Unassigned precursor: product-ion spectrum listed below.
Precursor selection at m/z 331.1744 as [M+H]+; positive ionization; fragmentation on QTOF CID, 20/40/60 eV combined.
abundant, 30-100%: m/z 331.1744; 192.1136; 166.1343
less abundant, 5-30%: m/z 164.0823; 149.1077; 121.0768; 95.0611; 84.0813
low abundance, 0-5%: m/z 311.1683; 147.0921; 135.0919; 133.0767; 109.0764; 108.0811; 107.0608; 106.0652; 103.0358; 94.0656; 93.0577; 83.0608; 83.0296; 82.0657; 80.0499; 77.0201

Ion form [M+H]+; neutral M computed as 331.1744 - 1.0073 = 330.1671.
Accurate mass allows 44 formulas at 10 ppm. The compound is C15H21F3N4O (+1.1 ppm, 6 rings plus double bonds).
Peak-by-peak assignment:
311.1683 C15H21F2N4O+, loss of hydrogen fluoride (FH)
192.1136 C10H14N3O+, loss of C5H8F3N
166.1343 C9H16N3+, loss of C6H6F3NO
164.0823 C8H10N3O+, loss of C7H12F3N
149.1077 C9H13N2+, loss of C6H9F3N2O
84.0813 C5H10N+, loss of C10H12F3N3O; tetrahydropyridinium (piperidine type)
83.0608 C4H7N2+, loss of C11H15F3N2O
Here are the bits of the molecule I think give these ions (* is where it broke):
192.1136 *C(=O)N1CCC(c2ccnn2C)CC1
166.1343 *N1CCC(c2ccnn2C)CC1
149.1077 *CCC(CC*)c1ccnn1C
84.0813 *C1CCN(*)CC1
Solution: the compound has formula C15H21F3N4O and SMILES C(F)(F)(F)C1(CNC(=O)N2CCC(c3ccnn3C)CC2)CC1.
